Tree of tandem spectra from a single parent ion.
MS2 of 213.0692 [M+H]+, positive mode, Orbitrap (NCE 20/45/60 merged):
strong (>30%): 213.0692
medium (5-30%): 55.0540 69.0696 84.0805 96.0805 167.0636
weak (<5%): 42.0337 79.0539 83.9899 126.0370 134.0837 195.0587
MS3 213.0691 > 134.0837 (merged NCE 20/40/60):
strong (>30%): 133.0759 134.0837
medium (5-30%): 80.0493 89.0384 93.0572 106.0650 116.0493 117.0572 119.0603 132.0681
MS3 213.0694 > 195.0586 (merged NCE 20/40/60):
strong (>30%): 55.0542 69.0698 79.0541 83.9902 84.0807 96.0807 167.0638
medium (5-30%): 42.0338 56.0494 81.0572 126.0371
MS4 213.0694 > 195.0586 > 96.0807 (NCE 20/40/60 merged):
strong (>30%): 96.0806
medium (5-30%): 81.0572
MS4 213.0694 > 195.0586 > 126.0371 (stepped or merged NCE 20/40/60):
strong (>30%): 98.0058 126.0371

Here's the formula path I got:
C9H13N2O2S+ -(H2O)-> C9H11N2OS+
Molecular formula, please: C9H12N2O2S. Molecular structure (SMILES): O=C(O)c1csc(N2CCCCC2)n1.
